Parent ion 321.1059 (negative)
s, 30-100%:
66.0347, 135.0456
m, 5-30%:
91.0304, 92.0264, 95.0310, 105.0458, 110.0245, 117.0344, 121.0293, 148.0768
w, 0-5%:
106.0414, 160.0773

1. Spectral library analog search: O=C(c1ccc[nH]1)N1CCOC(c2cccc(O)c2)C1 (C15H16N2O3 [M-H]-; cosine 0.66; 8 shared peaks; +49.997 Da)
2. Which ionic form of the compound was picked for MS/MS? [M-H]-
3. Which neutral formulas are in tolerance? C16H16F2N2O3 (+0.9 ppm), C21H19ClO (+2.3 ppm), C9H21F3N4OS2 (+7.1 ppm); 62 CHNOPSFCl formulas within 10 ppm
4. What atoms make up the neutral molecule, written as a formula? C16H16F2N2O3
5. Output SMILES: O=C(c1ccc[nH]1)N1CCOC(c2cccc(OC(F)F)c2)C1
6. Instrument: Bruker timsTOF Pro 2
7. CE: 60 eV
8. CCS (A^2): 168.3
